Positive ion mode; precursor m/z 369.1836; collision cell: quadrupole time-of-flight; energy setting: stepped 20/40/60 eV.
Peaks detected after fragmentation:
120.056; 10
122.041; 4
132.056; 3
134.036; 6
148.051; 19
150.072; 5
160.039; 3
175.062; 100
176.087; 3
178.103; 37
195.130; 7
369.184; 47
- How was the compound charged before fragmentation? [M+H]+
- Anyone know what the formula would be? C19H21FN6O
- 2D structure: Cn1cc(-c2n[nH]cc2C(=O)NC2CCCN(c3cccc(F)c3)C2)cn1
- Can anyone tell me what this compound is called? N-[1-(3-fluorophenyl)piperidin-3-yl]-1'-methyl-1H,1'H-[3,4'-bipyrazole]-4-carboxamide
